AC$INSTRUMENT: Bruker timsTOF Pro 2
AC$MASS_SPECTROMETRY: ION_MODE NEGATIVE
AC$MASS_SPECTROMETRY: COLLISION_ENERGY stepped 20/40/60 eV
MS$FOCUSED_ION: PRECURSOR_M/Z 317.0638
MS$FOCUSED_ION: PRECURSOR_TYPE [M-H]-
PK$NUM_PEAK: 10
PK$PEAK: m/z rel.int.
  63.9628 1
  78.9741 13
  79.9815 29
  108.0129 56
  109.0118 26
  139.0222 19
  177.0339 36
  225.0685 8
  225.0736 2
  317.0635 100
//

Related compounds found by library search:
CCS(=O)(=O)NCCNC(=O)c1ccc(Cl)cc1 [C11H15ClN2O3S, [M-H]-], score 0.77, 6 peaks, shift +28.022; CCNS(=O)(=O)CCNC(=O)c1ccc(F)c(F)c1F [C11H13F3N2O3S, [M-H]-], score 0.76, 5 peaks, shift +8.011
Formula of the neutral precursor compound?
C12H18N2O4S2
What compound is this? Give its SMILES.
CCS(=O)(=O)NCCNC(=O)c1cc2c(s1)CCOC2
